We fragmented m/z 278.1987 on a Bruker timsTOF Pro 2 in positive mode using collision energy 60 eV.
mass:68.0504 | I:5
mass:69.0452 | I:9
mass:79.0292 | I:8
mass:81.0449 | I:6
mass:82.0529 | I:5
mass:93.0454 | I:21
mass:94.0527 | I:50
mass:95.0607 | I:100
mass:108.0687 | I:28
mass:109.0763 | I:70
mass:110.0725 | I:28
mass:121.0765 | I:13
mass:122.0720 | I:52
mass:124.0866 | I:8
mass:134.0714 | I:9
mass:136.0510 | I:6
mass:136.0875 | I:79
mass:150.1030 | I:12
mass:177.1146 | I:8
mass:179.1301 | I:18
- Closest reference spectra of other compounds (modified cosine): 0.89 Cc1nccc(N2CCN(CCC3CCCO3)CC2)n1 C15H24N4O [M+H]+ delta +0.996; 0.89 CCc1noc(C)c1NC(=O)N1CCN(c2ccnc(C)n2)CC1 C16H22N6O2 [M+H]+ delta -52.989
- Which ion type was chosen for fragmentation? [M+H]+
- Provide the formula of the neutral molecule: C14H23N5O
- Tentative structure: O=C(N1CCN(c2ccnc(C)n2)CC1)N(C)C(C)C
